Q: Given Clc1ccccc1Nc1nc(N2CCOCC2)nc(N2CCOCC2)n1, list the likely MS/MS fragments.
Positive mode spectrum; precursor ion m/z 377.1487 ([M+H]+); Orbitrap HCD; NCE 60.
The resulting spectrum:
113.0710[100]
138.0664[97]
221.0593[94]
204.0327[70]
178.0170[63]
333.1232[60] C15H18ClN6O+
69.0447[46]
153.0216[42]
179.0374[38]
265.0854[29]
88.0757[27] C4H10NO+
377.1496[25] C17H22ClN6O2+
94.0400[25]
44.0495[20] C2H6N+
86.0601[18] C4H8NO+
289.0970[15] C13H14ClN6+
